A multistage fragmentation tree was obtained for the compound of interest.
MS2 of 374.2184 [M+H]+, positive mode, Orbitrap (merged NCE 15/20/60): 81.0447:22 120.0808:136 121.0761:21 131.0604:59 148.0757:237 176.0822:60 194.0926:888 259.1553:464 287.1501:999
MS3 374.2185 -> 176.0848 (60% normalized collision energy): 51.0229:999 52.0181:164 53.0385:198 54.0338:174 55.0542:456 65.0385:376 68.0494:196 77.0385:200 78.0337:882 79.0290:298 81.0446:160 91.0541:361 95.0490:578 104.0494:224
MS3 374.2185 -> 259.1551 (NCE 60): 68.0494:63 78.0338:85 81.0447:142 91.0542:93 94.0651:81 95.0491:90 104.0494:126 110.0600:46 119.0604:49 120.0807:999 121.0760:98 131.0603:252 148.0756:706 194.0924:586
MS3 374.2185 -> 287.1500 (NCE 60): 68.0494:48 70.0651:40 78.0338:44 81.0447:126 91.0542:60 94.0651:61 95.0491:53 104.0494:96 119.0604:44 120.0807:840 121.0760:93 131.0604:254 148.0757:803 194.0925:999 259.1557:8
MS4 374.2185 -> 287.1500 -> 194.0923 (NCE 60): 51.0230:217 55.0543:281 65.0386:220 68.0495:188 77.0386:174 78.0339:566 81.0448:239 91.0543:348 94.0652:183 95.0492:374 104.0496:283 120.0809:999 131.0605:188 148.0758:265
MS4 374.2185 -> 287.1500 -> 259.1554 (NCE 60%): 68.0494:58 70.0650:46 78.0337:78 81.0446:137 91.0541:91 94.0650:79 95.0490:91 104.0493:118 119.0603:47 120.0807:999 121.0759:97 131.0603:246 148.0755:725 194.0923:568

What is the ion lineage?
C19H28N5O3+ -(C5H9NO2)-> C14H19N4O+
C19H28N5O3+ -(C4H9NO)-> C15H19N4O2+ -(CO)-> C14H19N4O+
Formula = C19H27N5O3
Smiles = O=C(C1CCCCN1C(=O)c1ccc(N2CCCC2)nn1)N1CCOCC1
